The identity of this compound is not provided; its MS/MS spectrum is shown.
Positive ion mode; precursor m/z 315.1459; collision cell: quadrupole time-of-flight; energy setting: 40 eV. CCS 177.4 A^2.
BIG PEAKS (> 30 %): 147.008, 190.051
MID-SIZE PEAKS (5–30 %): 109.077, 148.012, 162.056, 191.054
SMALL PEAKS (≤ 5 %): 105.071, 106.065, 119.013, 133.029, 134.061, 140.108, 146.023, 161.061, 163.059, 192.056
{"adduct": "[M+H]+", "fragments": "190.051 C10H8NO3+, 162.056 C9H8NO2+, 147.008 C8H3O3+, 109.077 C6H9N2+", "formula": "C16H18N4O3", "rdbe": "10", "groups": "amide, lactam, benzene ring, pyrazole", "smiles": "c1(CCNC(=O)c2ccc3c(c2)C(=O)NCCO3)ccn(C)n1", "name": "N-[2-(1-methyl-1H-pyrazol-3-yl)ethyl]-5-oxo-2,3,4,5-tetrahydro-1,4-benzoxazepine-7-carboxamide"}
